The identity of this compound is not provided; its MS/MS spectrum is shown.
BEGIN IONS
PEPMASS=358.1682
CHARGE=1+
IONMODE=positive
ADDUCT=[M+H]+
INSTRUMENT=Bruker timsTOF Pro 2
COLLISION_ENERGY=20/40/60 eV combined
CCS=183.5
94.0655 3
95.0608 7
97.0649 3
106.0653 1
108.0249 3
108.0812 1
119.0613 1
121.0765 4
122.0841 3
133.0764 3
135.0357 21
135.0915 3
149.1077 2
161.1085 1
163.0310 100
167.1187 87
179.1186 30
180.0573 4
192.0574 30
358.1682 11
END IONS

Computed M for [M+H]+: 358.1682 - 1.0073 = 357.1609
Taking C18H20FN5O2 from the 53 candidates at 10 ppm (+2.3 ppm error, RDBE 11).
Formulas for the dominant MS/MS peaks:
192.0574 C9H7FN3O+, loss of C9H14N2O
163.0310 C8H4FN2O+, loss of C10H17N3O
135.0357 C7H4FN2+, loss of C11H17N3O2
121.0765 C7H9N2+, loss of C11H12FN3O2
95.0608 C5H7N2+, loss of C13H14FN3O2
Each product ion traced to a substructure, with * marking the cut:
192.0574 *CNC(=O)c1cc(F)cc2[nH]cnc12
163.0310 *C(=O)c1cc(F)cc2[nH]cnc12
135.0357 *c1cc(F)cc2[nH]cnc12
95.0608 *C(*)c1ccnn1C
Our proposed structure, Cn1nccc1C1OCCCC1CNC(=O)c1cc(F)cc2[nH]cnc12, matches the formula C18H20FN5O2.
